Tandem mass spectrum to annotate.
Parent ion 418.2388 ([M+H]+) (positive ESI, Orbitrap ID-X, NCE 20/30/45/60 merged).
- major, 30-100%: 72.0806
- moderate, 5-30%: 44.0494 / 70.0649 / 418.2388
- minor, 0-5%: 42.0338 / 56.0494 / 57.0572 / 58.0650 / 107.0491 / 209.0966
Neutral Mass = 417.2304
Precursor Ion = C27H32NO3+
Fragments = 72.0806 C4H10N+; 70.0649 C4H8N+; 44.0494 C2H6N+
Formula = C27H31NO3
Rdbe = 13
Class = Phenylpropanoids and polyketides / Stilbenes
Groups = phenol; alcohol; tertiary amine; benzene ring
Smiles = c1cc(C(=C(CCCO)c2ccccc2)c2ccc(OCCN(C)C)cc2)ccc1O
